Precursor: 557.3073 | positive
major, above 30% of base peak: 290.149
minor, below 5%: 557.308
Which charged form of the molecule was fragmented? [2M+Na]+. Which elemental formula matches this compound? C13H21N3O3. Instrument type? Bruker timsTOF Pro 2. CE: 20 eV. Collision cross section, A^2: 247.0.
